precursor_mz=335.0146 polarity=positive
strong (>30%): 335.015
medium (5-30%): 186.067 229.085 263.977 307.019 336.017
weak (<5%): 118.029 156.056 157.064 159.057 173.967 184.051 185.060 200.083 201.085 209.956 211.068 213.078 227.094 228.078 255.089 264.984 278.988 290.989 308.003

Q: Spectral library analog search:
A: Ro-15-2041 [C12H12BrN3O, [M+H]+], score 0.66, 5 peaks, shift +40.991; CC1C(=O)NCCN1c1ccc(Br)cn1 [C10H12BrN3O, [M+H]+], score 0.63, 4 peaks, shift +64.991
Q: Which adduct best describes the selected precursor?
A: [M+H]+
Q: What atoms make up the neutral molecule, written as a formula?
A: C13H11BrN4O2
Q: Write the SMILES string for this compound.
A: CC1Oc2ccc(Nc3ncncc3Br)cc2NC1=O
Q: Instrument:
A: Bruker timsTOF Pro 2
Q: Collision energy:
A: stepped 20/40/60 eV
Q: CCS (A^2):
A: 172.8
